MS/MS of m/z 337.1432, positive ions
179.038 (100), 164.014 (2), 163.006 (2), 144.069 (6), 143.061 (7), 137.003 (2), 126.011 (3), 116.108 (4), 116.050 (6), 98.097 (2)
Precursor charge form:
[M+H]+
What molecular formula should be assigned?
C16H21ClN4O2
Which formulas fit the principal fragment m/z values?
179.038 C9H8ClN2+; 144.069 C9H8N2+; 143.061 C9H7N2+; 116.108 C6H14NO+; 116.050 C8H6N+
Degree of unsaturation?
8
Predicted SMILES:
Cn1c(CNC(=O)N2CCCC(CO)C2)nc2cccc(Cl)c21
Instrument:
Bruker timsTOF Pro 2
Collision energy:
60 eV
Collision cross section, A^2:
178.2
